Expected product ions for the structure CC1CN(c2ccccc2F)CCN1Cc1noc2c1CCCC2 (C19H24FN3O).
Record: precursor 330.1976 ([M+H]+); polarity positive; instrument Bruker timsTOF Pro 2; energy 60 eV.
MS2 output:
82.065 ... 5 <C5H8N+>
84.081 ... 6 <C5H10N+>
95.030 ... 13 <C6H4F+>
109.046 ... 9 <C7H6F+>
122.041 ... 100 <C7H5FN+>
124.057 ... 5 <C7H7FN+>
135.050 ... 7 <C8H6FN+>
136.056 ... 10 <C8H7FN+>
138.072 ... 21 <C8H9FN+>
150.072 ... 37 <C9H9FN+>
164.088 ... 9 <C10H11FN+>
177.083 ... 35 <C10H10FN2+>
178.093 ... 8
191.099 ... 13 <C11H12FN2+>
192.107 ... 84 <C11H13FN2+>
